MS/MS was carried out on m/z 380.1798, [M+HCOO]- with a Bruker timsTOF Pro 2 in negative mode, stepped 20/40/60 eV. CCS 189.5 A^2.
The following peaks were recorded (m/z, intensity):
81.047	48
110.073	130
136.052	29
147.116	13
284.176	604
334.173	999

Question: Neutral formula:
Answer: C18H23F2N3O
Question: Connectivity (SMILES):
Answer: CCC(C)C(C(=O)NCCc1nccn1C(F)F)c1ccccc1
